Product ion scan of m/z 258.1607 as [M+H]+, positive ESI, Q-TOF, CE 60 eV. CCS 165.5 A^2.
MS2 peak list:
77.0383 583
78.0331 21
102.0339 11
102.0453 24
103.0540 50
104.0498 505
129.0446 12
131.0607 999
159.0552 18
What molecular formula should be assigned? C15H19N3O
Output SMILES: O=C(Cc1n[nH]c2ccccc12)NC1CCCCC1
Compound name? N-cyclohexyl-2-(1H-indazol-3-yl)acetamide
